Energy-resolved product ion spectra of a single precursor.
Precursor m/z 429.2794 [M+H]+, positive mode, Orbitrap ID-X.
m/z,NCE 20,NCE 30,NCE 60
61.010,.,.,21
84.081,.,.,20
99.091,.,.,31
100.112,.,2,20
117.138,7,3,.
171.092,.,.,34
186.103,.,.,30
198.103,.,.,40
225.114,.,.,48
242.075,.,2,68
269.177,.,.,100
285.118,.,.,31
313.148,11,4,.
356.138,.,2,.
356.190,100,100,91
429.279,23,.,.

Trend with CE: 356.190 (C19H26N5S+) dominant early, 269.177 (C16H21N4+) dominant late.
Give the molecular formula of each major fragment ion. 356.190 C19H26N5S+, 313.148 C17H21N4S+, 285.118 C15H17N4S+, 269.177 C16H21N4+, 242.075 C13H12N3S+, 198.103 C12H12N3+, 186.103 C11H12N3+, 171.092 C11H11N2+
Which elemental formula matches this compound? C23H36N6S
What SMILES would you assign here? C1CN(CC)CCN1c1cc(C)c2cc(NC(=S)NCCN(CC)CC)ccc2n1
Name: D-I03
